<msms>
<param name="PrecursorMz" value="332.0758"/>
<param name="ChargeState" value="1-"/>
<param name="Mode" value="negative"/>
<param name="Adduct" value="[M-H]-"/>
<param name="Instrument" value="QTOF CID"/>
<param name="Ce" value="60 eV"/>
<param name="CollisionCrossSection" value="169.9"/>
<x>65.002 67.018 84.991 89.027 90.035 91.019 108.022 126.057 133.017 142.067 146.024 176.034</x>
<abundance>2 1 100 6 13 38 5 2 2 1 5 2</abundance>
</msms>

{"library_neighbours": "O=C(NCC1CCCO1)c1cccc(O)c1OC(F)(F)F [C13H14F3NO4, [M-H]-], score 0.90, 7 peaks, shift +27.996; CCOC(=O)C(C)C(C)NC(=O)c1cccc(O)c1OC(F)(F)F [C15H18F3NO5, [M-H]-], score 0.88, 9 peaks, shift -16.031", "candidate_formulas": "C14H14F3NO5 (+2.0 ppm), C11H19Cl2F2N3O2 (+2.5 ppm), C12H11N7O5 (+2.7 ppm), C20H12FNO3 (+8.9 ppm); 75 CHNOPSFCl formulas within 10 ppm", "formula": "C14H14F3NO5", "rdbe": "7", "smiles": "COC(=O)C1(CNC(=O)c2cccc(O)c2OC(F)(F)F)CC1", "name": "methyl 1-({[3-hydroxy-2-(trifluoromethoxy)phenyl]formamido}methyl)cyclopropane-1-carboxylate"}
